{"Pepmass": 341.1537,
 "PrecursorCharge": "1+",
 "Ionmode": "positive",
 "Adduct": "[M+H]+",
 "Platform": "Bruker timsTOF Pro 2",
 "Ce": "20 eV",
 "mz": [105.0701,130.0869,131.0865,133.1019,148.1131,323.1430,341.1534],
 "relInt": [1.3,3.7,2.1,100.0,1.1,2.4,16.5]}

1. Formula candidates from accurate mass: C24H20O2 (+0.3 ppm), C16H24N2O4S (+2.2 ppm), C13H22F2N2O6 (+5.4 ppm), C16H24F4OS (-5.8 ppm); 60 CHNOPSFCl formulas within 10 ppm
2. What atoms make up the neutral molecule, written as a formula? C16H24N2O4S
3. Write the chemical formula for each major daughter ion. 133.1019 C10H13+; 130.0869 C6H12NO2+
4. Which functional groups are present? carboxylic acid; sulfonamide; benzene ring; piperidine
5. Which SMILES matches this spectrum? Cc1cccc(C)c1CCNS(=O)(=O)N1CCC(C(=O)O)CC1
